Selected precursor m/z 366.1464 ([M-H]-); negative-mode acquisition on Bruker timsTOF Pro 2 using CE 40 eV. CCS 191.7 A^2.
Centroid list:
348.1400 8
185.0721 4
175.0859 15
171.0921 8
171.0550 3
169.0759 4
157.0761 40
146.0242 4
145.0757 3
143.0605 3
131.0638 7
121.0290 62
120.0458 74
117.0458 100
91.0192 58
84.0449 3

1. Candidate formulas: C20H21N3O4 (+1.3 ppm), C16H27ClFNO5 (-6.8 ppm), C18H20F3N3O2 (+7.9 ppm); 77 CHNOPSFCl formulas within 10 ppm
2. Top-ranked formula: C20H21N3O4
3. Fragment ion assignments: 121.0290 C7H5O2-, 120.0458 C7H6NO-, 117.0458 C7H5N2-
4. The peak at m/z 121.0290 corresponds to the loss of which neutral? C13H15N3O2
5. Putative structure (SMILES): O=C(CNc1ccccc1N1CCCC1=O)NCc1ccc2c(c1)OCO2
6. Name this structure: N-[(1,3-dioxaindan-5-yl)methyl]-2-{[2-(2-oxopyrrolidin-1-yl)phenyl]amino}acetamide
